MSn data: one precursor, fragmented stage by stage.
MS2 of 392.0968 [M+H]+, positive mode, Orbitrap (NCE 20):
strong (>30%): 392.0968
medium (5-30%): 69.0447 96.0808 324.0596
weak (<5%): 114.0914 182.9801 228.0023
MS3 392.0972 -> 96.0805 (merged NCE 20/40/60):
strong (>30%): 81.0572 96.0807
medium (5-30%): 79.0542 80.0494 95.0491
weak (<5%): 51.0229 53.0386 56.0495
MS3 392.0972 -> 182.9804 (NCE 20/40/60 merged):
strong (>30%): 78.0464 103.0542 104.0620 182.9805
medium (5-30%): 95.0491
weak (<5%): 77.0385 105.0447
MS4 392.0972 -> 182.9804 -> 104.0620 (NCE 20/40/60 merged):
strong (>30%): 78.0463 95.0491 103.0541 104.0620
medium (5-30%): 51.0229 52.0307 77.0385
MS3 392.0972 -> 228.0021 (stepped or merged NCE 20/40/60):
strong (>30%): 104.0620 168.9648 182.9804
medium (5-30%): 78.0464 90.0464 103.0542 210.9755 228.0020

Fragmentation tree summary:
C18H23BrN3O2+ -(C12H13BrN2O2)-> C6H10N+
C18H23BrN3O2+ -(C10H15N3O2)-> C8H8Br+ -(Br)-> C8H8+
C18H23BrN3O2+ -(C9H12N2O)-> C9H11BrNO+
Deduce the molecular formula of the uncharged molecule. C18H22BrN3O2
Identify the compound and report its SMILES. O=C(CCc1cccc(Br)c1)NC1CC(Cn2ccnc2)CC1O
